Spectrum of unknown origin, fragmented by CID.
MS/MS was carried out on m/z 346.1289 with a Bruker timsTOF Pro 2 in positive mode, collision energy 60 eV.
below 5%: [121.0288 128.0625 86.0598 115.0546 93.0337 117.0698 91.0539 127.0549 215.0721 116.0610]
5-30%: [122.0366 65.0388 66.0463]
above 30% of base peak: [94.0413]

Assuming [M+H]+, what neutral mass results? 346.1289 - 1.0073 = 345.1216 Da.
Elemental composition C18H19NO6 (+1.1 ppm, RDBE 10), picked from 66 formulas within 10 ppm.
Can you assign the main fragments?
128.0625 C10H8+, loss of C8H12NO6
122.0366 C7H6O2+, loss of C11H14NO4
121.0288 C7H5O2+, loss of C11H15NO4
94.0413 C6H6O+, loss of C12H14NO5
66.0463 C5H6+, loss of C13H14NO6
65.0388 C5H5+, loss of C13H15NO6
These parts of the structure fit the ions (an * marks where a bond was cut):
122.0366 *Cc1cc(C(*)=O)oc1C
121.0288 *Cc1cc(C(*)=O)oc1C
94.0413 *Oc1ccccc1
In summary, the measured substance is Cc1oc(C(=O)N2CCOCC2C(=O)O)cc1COc1ccccc1, of composition C18H19NO6.
